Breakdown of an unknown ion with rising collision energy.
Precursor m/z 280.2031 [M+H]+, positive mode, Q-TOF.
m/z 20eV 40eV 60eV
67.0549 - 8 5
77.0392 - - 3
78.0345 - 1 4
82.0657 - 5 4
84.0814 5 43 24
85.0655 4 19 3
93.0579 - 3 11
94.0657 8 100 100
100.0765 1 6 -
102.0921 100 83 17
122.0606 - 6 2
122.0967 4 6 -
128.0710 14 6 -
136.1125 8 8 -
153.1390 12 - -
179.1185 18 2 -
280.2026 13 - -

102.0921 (C5H12NO+) is most intense at low collision energy but is overtaken by 94.0657 (C6H8N+) at high collision energy.
- Which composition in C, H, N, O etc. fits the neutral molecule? C15H25N3O2
- In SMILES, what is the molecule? N1(C(=O)NC(C)CCc2cccn2C)CCCC1CO
- Which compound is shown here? 2-(hydroxymethyl)-N-[4-(1-methyl-1H-pyrrol-2-yl)butan-2-yl]pyrrolidine-1-carboxamide
